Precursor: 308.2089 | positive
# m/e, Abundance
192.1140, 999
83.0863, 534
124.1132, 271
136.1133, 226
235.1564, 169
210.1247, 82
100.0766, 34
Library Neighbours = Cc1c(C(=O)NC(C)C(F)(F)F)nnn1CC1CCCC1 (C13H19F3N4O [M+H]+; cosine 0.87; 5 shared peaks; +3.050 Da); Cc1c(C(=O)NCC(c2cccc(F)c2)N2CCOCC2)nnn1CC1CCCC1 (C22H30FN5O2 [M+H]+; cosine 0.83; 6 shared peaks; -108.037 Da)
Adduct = [M+H]+
Neutral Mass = 307.2008
Candidate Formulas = C12H26FN5O3 (-1.1 ppm), C15H25N5O2 (+2.6 ppm), C14H30ClN3O2 (-3.4 ppm), C15H33NOS2 (+4.1 ppm), C10H23F2N9 (-9.2 ppm); 9 CHNOPSFCl formulas within 10 ppm
Formula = C15H25N5O2
Groups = amide
Smiles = CNC(=O)CC(C)NC(=O)c1nnn(CC2CCCC2)c1C
Instrument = Bruker timsTOF Pro 2
Collision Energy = 40 eV
Ccs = 181.2
